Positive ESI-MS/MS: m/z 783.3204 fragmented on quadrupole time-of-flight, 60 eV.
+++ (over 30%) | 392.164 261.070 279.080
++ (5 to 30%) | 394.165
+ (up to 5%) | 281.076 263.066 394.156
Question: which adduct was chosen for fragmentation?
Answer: [2M+H]+
Question: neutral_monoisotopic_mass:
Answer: 391.1566
Question: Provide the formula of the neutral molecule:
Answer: C19H25N3O4S
Question: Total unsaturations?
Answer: 9
